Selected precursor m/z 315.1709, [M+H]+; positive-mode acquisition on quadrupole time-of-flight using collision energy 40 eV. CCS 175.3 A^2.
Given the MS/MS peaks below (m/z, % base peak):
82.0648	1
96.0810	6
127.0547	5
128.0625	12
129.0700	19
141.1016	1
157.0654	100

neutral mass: 314.1630
formula: C18H22N2O3
groups: amide, alcohol, benzene ring, piperidine
smiles: NC(=O)CC1(O)CCCN(C(=O)c2ccc3c(c2)CCC=C3)C1
